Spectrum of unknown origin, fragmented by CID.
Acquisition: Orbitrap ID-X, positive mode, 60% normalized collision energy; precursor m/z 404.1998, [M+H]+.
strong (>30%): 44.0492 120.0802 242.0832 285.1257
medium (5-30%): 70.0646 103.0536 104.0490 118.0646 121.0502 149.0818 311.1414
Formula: C22H22FN7
Smiles: Cn1ncc2c(N3CCN(c4ccccc4)CC3)nc(Nc3cccc(F)c3)nc21
